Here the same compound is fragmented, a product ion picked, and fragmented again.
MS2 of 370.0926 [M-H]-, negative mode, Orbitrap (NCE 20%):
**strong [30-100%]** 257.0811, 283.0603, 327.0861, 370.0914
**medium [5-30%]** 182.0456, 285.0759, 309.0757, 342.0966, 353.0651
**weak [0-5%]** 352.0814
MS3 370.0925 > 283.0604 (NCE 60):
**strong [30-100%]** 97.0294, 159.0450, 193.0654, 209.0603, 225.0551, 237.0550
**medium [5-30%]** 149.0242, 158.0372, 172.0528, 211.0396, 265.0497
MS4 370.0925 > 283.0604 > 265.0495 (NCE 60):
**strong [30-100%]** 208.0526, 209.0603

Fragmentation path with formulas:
C19H16NO7- -(C3H5NO2)-> C16H11O5- -(H2O)-> C16H9O4-
Which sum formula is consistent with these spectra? C19H17NO7. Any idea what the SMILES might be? NC(=O)C1=C(O)C2(O)C(=O)C3=C(O)c4c(O)cccc4CC3CC2CC1=O. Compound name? Incyclinide.
